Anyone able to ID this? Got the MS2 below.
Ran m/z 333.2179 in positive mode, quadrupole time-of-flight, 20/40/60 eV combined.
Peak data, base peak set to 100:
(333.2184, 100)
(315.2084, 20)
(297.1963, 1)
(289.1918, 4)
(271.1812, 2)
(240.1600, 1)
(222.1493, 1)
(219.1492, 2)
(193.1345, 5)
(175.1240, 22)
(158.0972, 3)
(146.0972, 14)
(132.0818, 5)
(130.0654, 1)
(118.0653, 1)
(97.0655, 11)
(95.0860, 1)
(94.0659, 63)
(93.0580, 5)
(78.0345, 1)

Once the [M+H]+ adduct is accounted for, M = 333.2179 - 1.0073 = 332.2106 Da.
The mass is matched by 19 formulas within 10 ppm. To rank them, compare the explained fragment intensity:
C19H28N2O3 +1.9 ppm, 98%
C15H24N8O +10.0 ppm, 86%
C17H25FN6 -5.6 ppm, 74%
C13H29N6O2P +5.0 ppm, 72%
C12H28N8OS -0.2 ppm, 65%
C19H28N2O3 explains m/z 315.2084 as C19H27N2O2+, a fragment for which C15H24N8O has no subformula.
C19H28N2O3 (+1.9 ppm, RDBE 7) gives the best fit to the product ions.
Can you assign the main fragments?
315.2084 C19H27N2O2+, loss of water (H2O)
289.1918 C17H25N2O2+, loss of C2H4O
193.1345 C11H17N2O+, loss of C8H12O2
175.1240 C11H15N2+, loss of C8H14O3
146.0972 C10H12N+, loss of C9H17NO3
132.0818 C9H10N+, loss of C10H19NO3
97.0655 C6H9O+, loss of C13H20N2O2
94.0659 C6H8N+, loss of C13H21NO3
93.0580 C6H7N+, loss of C13H22NO3
Bond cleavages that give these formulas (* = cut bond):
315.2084 *C1(Cc2ccncc2)CCN(C(=O)C2C(C)OC(C)C2C)CC1
193.1345 *N1CCC(O)(Cc2ccncc2)CC1
175.1240 *N1CCC(*)(Cc2ccncc2)CC1
94.0659 *Cc1ccncc1
The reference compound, CC1OC(C)C(C(=O)N2CCC(O)(Cc3ccncc3)CC2)C1C, has the formula C19H28N2O3.
